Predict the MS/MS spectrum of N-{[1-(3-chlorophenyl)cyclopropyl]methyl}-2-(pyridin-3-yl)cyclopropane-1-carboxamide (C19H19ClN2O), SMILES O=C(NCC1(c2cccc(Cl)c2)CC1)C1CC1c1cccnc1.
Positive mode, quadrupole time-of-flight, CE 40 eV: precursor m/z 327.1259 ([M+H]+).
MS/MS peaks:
tall, > 30 %:
118.0654 [C8H8N+],130.0779 [C10H10+],146.0605 [C9H8NO+]
medium, 5–30 %:
91.0544 [C7H7+],117.0576 [C8H7N+],120.0809 [C8H10N+],125.0156 [C7H6Cl+],129.0703 [C10H9+],137.0155 [C8H6Cl+],163.0871 [C9H11N2O+],165.0468 [C10H10Cl+],327.1265 [C19H20ClN2O+]
short, ≤ 5 %:
102.0467 [C8H6+],128.0626 [C10H8+],182.0733 [C10H13ClN+]
CCS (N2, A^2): 175.9
